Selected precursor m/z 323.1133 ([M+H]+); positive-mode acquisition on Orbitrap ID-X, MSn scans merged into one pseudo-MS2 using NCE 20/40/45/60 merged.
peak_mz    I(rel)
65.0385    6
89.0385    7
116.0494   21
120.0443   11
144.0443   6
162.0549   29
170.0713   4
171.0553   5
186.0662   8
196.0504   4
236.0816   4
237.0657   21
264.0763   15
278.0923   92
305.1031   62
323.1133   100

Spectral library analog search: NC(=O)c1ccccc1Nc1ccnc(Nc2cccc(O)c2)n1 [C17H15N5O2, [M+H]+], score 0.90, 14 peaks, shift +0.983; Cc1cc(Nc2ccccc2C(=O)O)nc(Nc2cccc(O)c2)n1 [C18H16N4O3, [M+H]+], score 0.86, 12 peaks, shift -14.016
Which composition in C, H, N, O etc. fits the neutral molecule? C17H14N4O3
Precursor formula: C17H15N4O3+
Peak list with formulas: 305.1031 C17H13N4O2+; 186.0662 C10H8N3O+; 120.0443 C7H6NO+; 89.0385 C7H5+; 65.0385 C5H5+
Structure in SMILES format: c1cnc(Nc2cccc(O)c2)nc1Nc1ccccc1C(=O)O
Proposed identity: 4-anilinopyrimidine 8c
